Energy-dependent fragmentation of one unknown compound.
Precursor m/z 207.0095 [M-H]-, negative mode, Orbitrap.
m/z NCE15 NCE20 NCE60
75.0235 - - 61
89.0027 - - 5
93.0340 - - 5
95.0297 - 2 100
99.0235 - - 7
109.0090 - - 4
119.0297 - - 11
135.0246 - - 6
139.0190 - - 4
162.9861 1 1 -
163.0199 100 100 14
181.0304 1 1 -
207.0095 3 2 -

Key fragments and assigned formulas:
163.0199 C9H4FO2-; 119.0297 C8H4F-
Formula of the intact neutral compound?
C10H5FO4
Candidate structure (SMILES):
O=C(O)c1cc(=O)c2ccc(F)cc2o1
